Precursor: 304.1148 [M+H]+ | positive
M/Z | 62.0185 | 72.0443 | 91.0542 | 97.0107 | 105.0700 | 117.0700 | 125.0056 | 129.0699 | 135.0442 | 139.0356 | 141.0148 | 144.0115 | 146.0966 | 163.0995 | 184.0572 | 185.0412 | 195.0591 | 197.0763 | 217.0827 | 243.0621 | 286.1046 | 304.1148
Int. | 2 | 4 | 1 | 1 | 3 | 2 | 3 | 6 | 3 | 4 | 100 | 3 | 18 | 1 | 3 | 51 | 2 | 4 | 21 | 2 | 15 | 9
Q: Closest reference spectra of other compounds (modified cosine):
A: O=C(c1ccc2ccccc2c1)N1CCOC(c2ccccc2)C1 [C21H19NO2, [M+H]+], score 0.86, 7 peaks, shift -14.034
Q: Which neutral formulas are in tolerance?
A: C17H15F2NO2 (+1.4 ppm), C10H23FNO4PS (+1.9 ppm), C7H13F4N7O2 (+2.8 ppm), C7H16F3N7OS (-4.6 ppm); 22 CHNOPSFCl formulas within 5 ppm
Q: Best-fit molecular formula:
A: C17H15F2NO2
Q: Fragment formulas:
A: 286.1046 C17H14F2NO+; 185.0412 C9H7F2O2+; 184.0572 C9H8F2NO+; 146.0966 C10H12N+; 141.0148 C7H3F2O+; 129.0699 C10H9+; 72.0443 C3H6NO+
Q: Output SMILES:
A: Fc1cccc(F)c1C(=O)N1CCOC(c2ccccc2)C1
Q: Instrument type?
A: Orbitrap ID-X
Q: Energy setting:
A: NCE 30%
